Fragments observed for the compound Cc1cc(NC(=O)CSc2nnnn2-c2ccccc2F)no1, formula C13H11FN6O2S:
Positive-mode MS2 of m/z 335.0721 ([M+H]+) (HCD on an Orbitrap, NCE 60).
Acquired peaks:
MZ | relative abundance | annotation
:--- | :--- | :---
42.0336 | 0.18 | C2H4N+
43.0177 | 1.00 | C2H3O+
44.9792 | 0.50 | CHS+
54.0336 | 0.08 | C3H4N+
59.9899 | 0.21 | CH2NS+
68.0127 | 0.07 | C3H2NO+
74.0055 | 0.07 | C2H4NS+
84.0440 | 0.78 | C4H6NO+
86.0055 | 0.13 | 
87.9848 | 0.09 | C2H2NOS+
99.0549 | 0.06 | C4H7N2O+
101.0164 | 0.10 | 
103.0208 | 0.06 | 
109.0392 | 0.10 | C5H5N2O+
116.0161 | 0.33 | 
125.0341 | 0.33 | C5H5N2O2+
127.0498 | 0.13 | C5H7N2O2+
129.0113 | 0.14 | C4H5N2OS+
143.0270 | 0.31 | C5H7N2OS+
174.1022 | 0.08 | 
